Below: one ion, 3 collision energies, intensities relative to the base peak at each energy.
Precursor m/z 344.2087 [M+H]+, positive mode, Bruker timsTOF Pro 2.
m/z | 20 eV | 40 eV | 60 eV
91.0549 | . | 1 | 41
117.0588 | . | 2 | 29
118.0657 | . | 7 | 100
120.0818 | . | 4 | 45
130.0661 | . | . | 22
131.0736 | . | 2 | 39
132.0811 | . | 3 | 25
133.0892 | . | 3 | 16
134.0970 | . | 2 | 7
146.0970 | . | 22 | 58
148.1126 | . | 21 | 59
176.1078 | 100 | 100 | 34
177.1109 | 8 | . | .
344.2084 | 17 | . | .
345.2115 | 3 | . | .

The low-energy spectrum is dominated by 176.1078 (C11H14NO+), the high-energy spectrum by 118.0657 (C8H8N+).
Which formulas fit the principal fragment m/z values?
176.1078 C11H14NO+, 148.1126 C10H14N+, 146.0970 C10H12N+, 133.0892 C9H11N+, 132.0811 C9H10N+, 131.0736 C9H9N+, 130.0661 C9H8N+, 120.0818 C8H10N+
Composition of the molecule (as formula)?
C18H25N5O2
Which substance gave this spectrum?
{[2-(morpholin-4-yl)phenyl]methyl}({[(2R,5S)-5-(1H-1,2,4-triazol-5-yl)oxolan-2-yl]methyl})amine
Candidate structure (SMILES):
c1ccc(N2CCOCC2)c(CNCC2CCC(c3ncn[nH]3)O2)c1
